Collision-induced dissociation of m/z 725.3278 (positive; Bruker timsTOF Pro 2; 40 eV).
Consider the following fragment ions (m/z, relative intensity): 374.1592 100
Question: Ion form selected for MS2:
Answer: [2M+Na]+
Question: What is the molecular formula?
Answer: C19H21N5O2
Question: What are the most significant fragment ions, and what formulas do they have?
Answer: 374.1592 C19H21N5NaO2+
Question: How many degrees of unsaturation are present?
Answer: 12
